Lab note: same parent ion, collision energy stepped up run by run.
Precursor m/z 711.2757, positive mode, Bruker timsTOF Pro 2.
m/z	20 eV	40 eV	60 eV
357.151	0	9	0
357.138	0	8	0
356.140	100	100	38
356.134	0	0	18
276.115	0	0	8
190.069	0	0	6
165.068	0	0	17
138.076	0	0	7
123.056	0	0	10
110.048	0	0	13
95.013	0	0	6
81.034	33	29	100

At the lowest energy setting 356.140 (C19H19FN3O3+) is the base peak; at the highest, 81.034 (C5H5O+) is.
Selected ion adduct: [2M+H]+. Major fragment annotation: 356.140 C19H19FN3O3+, 123.056 C6H7N2O+, 81.034 C5H5O+. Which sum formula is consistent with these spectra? C19H18FN3O3. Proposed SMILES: CCCn1nc(C(=O)N(Cc2ccco2)c2ccccc2F)ccc1=O.
